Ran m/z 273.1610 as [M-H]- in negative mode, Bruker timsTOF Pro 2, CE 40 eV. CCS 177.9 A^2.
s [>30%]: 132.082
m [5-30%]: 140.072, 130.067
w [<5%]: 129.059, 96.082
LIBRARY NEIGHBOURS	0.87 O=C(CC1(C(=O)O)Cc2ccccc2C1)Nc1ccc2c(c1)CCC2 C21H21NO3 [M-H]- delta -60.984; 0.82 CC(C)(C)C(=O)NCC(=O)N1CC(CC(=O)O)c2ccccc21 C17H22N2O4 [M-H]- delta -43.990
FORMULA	C16H22N2O2
SMILES	CC(C)(C)C(=O)NCC(=O)Nc1ccc2c(c1)CCC2
